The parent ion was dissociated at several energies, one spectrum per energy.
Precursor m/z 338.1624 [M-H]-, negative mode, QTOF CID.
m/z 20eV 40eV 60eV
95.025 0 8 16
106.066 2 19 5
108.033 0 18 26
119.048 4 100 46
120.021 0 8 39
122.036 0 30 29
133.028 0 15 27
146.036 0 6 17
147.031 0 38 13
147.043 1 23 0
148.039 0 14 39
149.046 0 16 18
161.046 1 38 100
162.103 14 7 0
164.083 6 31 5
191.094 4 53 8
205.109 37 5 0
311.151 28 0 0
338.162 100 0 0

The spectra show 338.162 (C18H20N5O2-) as the strongest signal at low energy, with 161.046 (C7H5N4O-) taking its place at high energy.
Q: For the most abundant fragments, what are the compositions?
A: 205.109 C10H13N4O-, 191.094 C9H11N4O-, 161.046 C7H5N4O-, 147.031 C6H3N4O-, 146.036 C7H4N3O-, 122.036 C5H4N3O-, 120.021 C5H2N3O-, 119.048 C8H7O-
Q: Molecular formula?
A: C18H21N5O2
Q: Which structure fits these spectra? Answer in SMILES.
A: CCCN(CC(=O)Nc1ccccc1C)c1ncnc2onc(C)c12
